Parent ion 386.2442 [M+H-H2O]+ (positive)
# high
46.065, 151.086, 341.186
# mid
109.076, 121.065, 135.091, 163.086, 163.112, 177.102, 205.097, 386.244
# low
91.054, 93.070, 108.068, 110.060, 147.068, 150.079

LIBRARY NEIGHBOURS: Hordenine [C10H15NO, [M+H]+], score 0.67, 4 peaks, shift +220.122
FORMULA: C22H33N3O4
FRAGMENTS: 163.086 C9H11N2O+; 151.086 C8H11N2O+; 121.065 C8H9O+
RDBE: 8
NAME: PROPAN-2-YL 2,4-DIMETHYL-5-{4-[2-OXO-2-(PYRROLIDIN-1-YL)ETHYL]PIPERIDINE-1-CARBONYL}-1H-PYRROLE-3-CARBOXYLATE
SMILES: Cc1[nH]c(C(=O)N2CCC(CC(=O)N3CCCC3)CC2)c(C)c1C(=O)OC(C)C
INSTRUMENT: Orbitrap ID-X
COLLISION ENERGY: NCE 15/20/60 merged
